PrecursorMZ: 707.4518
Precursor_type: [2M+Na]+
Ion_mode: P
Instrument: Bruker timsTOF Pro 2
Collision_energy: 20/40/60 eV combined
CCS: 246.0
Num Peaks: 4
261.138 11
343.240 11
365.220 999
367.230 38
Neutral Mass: 342.2307
Formula: C21H30N2O2
Fragments: 365.220 C21H30N2NaO2+
Rdbe: 8
Smiles: O=C(NCC1CCc2ccccc21)N1CCCC(C2CCCCO2)C1
Name: N-[(2,3-dihydro-1H-inden-1-yl)methyl]-3-(oxan-2-yl)piperidine-1-carboxamide
